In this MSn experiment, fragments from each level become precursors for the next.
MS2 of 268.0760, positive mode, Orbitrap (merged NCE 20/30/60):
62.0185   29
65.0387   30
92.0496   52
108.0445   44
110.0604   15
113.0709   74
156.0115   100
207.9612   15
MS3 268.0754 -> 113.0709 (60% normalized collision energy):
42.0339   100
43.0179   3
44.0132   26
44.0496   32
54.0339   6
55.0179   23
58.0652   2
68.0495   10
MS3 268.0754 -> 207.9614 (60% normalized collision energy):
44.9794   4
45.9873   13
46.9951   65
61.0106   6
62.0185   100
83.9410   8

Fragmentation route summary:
C11H14N3O3S+ -(C6H5NO2S)-> C5H9N2O+
Q: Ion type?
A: [M+H]+
Q: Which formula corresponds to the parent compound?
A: C11H13N3O3S
Q: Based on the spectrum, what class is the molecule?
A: Benzenoids > Benzene and substituted derivatives > Benzenesulfonamides
Q: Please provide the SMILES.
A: Cc1noc(NS(=O)(=O)c2ccc(N)cc2)c1C
Q: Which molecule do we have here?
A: sulfisoxazole
